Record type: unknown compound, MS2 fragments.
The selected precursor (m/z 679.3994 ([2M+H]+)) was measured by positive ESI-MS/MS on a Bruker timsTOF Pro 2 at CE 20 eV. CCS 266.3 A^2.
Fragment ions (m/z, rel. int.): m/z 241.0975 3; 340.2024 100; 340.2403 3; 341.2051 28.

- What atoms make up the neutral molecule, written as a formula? C20H25N3O2
- Give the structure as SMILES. Cc1cc(=O)[nH]cc1C(=O)Nc1ccc(CN2CCCCCC2)cc1
